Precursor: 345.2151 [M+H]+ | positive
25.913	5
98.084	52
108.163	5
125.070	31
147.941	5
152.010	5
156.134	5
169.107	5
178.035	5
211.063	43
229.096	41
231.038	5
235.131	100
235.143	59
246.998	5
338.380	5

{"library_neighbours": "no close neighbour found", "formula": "C16H24N8O", "smiles": "Cc1nn(C)c(C)c1C1C(NCc2nnnn2C2CC2)CC(=O)N1C", "instrument": "Bruker timsTOF Pro 2", "collision_energy": "20/40/60 eV combined", "ccs": "196.9"}
